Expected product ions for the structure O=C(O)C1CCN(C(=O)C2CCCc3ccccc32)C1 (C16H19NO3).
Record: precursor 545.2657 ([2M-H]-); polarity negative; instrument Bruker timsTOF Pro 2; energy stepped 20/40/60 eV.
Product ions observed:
30-100%: 272.129 [C16H18NO3-] | 5-30%: 114.055 [C5H8NO2-]
CCS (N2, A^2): 232.1
